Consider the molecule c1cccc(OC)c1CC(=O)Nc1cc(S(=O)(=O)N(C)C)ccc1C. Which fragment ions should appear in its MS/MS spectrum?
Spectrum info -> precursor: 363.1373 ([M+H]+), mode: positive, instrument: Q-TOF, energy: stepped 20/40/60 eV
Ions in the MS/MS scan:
mzs: [91.0547, 93.0701, 106.0659, 120.0813, 121.0654, 168.0812, 179.0805, 180.0816, 182.0962, 183.1045, 194.0968, 195.0968, 196.0767, 209.0946, 210.0930, 211.0995, 215.0853, 222.0912, 226.1233, 363.1379]
intensities: [46, 6, 5, 14, 100, 7, 3, 10, 2, 2, 7, 8, 15, 3, 8, 28, 15, 3, 24, 22]
ann: ["C7H7+", "C7H9+", "C7H8N+", "C8H10N+", "C8H9O+", null, null, null, null, null, "C14H12N+", null, null, null, null, null, null, "C15H12NO+", "C15H16NO+", "C18H23N2O4S+"]
CCS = 188.2
